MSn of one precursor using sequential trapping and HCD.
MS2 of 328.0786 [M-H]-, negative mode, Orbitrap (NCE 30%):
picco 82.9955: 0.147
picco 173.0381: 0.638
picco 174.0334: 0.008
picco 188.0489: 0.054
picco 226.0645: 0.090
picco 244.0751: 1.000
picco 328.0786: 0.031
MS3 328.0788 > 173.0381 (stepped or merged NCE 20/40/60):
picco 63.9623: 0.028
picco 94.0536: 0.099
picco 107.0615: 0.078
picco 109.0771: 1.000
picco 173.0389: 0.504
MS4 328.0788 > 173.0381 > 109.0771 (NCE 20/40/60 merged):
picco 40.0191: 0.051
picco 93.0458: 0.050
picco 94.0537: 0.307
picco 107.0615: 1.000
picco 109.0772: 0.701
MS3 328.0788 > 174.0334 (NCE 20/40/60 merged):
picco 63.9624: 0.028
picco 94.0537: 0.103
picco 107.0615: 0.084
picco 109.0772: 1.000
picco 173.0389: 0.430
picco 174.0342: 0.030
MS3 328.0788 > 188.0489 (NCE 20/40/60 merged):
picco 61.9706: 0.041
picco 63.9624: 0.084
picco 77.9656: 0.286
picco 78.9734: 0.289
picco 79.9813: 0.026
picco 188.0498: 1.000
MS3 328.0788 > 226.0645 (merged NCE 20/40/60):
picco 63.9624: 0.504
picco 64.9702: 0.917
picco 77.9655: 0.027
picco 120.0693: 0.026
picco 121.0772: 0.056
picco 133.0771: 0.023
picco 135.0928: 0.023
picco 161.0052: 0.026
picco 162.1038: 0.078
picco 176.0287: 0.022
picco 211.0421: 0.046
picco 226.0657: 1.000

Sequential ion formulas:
C13H18N3O3S2- -(C7H9NOS)-> C6H9N2O2S- -(O2S)-> C6H9N2-
C13H18N3O3S2- -(C8H10OS)-> C5H8N3O2S-
C13H18N3O3S2- -(C7H8OS)-> C6H10N3O2S-
C13H18N3O3S2- -(C4H6OS)-> C9H12N3O2S-
Q: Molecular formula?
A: C13H19N3O3S2
Q: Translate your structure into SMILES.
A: s1cccc1C(C)(O)CNS(=O)(=O)c1c(C)nn(C)c1C
